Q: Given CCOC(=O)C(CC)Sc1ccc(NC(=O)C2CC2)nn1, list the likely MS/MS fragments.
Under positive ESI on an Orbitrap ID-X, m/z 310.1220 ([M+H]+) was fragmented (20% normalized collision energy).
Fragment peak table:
data <- data.frame(mass_to_charge = c(69.0334, 168.0590, 196.0540, 236.0854, 242.0960, 264.0804, 310.1222),
  i = c(2, 2, 9, 34, 21, 100, 82),
  annotation = c("C4H5O+", "C7H10N3S+", "C8H10N3OS+", "C11H14N3OS+", "C10H16N3O2S+", "C12H14N3O2S+", "C14H20N3O3S+"))
